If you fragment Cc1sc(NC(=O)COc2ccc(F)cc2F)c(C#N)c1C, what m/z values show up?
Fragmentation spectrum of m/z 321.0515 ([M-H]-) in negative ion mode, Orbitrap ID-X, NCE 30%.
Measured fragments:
high, over 30%: 129.0151 / 273.0495 | mid, 5 to 30%: 139.0194 / 150.0249 / 166.0302 / 245.0545 / 263.0450 / 301.0443 / 321.0505 | low, up to 5%: 124.0220 / 152.0168 / 175.0327
